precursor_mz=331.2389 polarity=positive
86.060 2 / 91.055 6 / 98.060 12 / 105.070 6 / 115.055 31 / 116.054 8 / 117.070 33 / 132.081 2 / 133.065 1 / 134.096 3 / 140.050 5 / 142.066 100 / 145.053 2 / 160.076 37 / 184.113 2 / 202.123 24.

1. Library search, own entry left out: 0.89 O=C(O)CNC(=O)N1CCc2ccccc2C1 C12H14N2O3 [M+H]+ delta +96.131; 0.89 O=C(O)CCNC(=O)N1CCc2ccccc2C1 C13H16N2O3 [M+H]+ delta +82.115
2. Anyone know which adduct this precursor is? [M+H]+
3. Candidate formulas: C17H31FN2O3 (-0.7 ppm), C20H30N2O2 (+2.7 ppm), C19H35ClO2 (-2.8 ppm); 13 CHNOPSFCl formulas within 10 ppm
4. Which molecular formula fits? C20H30N2O2
5. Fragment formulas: 160.076 C10H10NO+; 142.066 C10H8N+; 117.070 C9H9+
6. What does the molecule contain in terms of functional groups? amide; secondary amine; benzene ring
7. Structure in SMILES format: CC1CC(NCCCC(=O)N2CCc3ccccc3C2)CC(C)O1
8. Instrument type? Bruker timsTOF Pro 2
9. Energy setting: 60 eV
10. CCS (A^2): 189.3
